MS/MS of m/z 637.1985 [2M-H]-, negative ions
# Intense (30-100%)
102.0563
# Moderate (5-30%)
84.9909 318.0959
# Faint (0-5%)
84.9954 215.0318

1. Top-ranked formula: C14H16F3NO4
2. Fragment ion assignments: 318.0959 C14H15F3NO4-, 102.0563 C4H8NO2-, 84.9909 CF3O-
3. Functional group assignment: carboxylic acid; amide; benzene ring; trifluoromethyl
4. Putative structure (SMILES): CC(C)(NC(=O)CCc1ccccc1OC(F)(F)F)C(=O)O
5. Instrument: Bruker timsTOF Pro 2
6. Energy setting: 60 eV
7. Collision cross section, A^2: 238.0
